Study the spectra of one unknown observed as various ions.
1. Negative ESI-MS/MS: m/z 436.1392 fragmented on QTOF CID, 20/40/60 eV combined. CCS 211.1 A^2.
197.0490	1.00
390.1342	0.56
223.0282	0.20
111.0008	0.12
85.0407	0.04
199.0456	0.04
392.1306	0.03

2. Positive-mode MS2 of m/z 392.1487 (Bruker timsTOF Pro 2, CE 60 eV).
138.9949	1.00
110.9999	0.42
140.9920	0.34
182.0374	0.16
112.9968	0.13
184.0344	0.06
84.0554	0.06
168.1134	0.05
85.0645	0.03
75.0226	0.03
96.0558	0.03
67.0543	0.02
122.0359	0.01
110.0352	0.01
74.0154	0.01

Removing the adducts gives 391.1410 from 436.1392 as [M+HCOO]-; 391.1414 from 392.1487 as [M+H]+.
{"formula": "C18H22ClN5O3", "fragments": "from the [M+H]+ precursor, 182.0374 C9H9ClNO+; 168.1134 C8H14N3O+; 138.9949 C7H4ClO+; 110.9999 C6H4Cl+; 84.0554 C3H6N3+", "smiles": "O=C(NCCNC(=O)c1ccc(Cl)cc1)Nc1cnn(CC2CCCO2)c1"}
